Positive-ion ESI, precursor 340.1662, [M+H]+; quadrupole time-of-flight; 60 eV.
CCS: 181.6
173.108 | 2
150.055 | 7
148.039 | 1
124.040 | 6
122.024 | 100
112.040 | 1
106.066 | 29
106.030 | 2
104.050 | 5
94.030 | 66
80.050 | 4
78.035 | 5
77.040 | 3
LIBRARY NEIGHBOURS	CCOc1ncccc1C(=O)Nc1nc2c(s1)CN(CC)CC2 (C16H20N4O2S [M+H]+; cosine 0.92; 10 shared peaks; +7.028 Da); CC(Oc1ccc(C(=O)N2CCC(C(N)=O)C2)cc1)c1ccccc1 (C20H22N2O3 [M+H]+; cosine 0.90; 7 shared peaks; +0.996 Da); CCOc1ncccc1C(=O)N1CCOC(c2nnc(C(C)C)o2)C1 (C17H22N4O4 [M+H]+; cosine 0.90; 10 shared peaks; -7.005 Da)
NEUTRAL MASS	339.1583
FORMULA	C19H21N3O3
GROUPS	amide; lactam; benzene ring; pyridine
SMILES	CCOc1ncccc1C(=O)N(C)C1CCN(c2ccccc2)C1=O
